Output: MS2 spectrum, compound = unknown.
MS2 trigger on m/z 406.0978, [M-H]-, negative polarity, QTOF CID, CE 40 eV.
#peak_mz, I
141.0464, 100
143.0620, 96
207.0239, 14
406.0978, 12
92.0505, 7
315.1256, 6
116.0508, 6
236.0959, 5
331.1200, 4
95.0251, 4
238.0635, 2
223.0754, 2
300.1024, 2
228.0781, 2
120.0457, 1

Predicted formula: C20H17N5O3S. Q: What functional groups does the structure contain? aniline nitrogen; sulfonamide; benzene ring; pyrazole; pyrimidine. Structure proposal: c1(C)cc(Oc2ncccn2)ccc1NS(=O)(=O)c1cnn(-c2ccccc2)c1.
